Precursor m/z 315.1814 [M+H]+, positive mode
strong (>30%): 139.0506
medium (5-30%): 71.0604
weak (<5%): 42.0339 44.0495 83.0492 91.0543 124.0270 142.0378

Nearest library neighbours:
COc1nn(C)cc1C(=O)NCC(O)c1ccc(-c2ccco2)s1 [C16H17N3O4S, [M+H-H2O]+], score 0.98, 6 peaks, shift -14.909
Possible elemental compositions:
C17H22N4O2 (-0.5 ppm), C8H24FN8O2P (-0.8 ppm), C14H26ClF3N2 (+1.5 ppm); 16 CHNOPSFCl formulas within 5 ppm
What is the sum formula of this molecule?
C17H22N4O2
What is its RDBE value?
9
Enter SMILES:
COc1nn(C)cc1C(=O)N1CCN(Cc2ccccc2)CC1
Instrument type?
Orbitrap ID-X
Energy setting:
NCE 60%
